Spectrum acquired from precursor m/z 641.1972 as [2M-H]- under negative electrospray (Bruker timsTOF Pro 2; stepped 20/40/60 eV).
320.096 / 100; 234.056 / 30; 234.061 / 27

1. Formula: C16H16FNO5
2. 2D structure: O(Cc1ccc(C(=O)NC(C)CC(=O)O)o1)c1ccc(F)cc1
